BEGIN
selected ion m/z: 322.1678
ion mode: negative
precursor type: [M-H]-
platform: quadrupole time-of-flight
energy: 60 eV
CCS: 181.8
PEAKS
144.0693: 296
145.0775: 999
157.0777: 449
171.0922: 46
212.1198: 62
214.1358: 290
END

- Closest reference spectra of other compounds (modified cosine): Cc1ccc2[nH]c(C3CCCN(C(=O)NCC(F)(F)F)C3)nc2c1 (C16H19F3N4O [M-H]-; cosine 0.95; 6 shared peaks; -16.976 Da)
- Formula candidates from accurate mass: C15H30FNOS2 (-0.6 ppm), C18H21N5O (+1.4 ppm), C15H27F2NO2S (+6.3 ppm), C16H31Cl2NO (-9.9 ppm); 23 CHNOPSFCl formulas within 10 ppm
- Determine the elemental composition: C18H21N5O
- Can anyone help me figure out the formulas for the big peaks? 214.1358 C13H16N3-, 212.1198 C13H14N3-, 157.0777 C10H9N2-, 145.0775 C9H9N2-, 144.0693 C9H8N2-
- Any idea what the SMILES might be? c1(C)ccc2[nH]c(C3CCCN(C(=O)c4cn[nH]c4C)C3)nc2c1
